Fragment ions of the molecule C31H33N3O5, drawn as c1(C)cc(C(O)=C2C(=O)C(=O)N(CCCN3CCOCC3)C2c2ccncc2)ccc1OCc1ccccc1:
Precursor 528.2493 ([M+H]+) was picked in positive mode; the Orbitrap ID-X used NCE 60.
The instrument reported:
BIG PEAKS	91.054 [C7H7+] 119.061 [C7H7N2+] 147.092 [C9H11N2+]
MID-SIZE PEAKS	100.076 [C5H10NO+] 126.092 [C7H12NO+] 187.051 [C10H7N2O2+] 215.082 [C12H11N2O2+] 225.092 [C15H13O2+] 243.077 [C13H11N2O3+]
SMALL PEAKS	84.045 [C4H6NO+] 128.107 [C7H14NO+] 130.029 [C8H4NO+]
